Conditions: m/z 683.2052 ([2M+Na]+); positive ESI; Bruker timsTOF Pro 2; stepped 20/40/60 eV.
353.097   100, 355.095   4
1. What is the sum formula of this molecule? C14H22N2O3S2
